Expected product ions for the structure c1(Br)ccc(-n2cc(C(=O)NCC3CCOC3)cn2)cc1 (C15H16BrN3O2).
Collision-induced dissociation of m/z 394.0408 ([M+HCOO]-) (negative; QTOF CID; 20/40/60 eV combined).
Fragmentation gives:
{"masses": [78.919,169.961,193.960,220.971,321.025,348.035,394.042], "heights": [10,4,8,35,3,100,3], "assignment": ["Br-","","","C9H6BrN2-","C14H14BrN2O2-","C15H15BrN3O2-",""]}
